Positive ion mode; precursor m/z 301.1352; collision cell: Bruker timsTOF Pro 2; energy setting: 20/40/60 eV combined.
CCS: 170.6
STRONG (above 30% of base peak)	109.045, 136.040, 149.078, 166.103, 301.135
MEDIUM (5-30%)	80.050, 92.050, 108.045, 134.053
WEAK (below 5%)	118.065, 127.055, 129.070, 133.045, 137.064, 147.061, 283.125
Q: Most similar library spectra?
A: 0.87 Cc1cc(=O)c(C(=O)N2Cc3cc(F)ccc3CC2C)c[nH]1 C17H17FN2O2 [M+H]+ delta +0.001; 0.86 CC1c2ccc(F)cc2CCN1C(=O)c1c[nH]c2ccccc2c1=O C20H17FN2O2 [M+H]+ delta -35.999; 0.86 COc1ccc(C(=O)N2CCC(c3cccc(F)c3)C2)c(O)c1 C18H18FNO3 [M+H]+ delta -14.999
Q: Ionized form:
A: [M+H]+
Q: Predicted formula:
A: C17H17FN2O2
Q: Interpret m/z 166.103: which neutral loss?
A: C7H5NO2
Q: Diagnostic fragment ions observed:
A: 109.045 = fluorobenzyl
Q: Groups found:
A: amide; benzene ring; pyridine; aryl fluoride
Q: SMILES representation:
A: Cc1cc(=O)c(C(=O)N2CCc3ccc(F)cc3C2C)c[nH]1
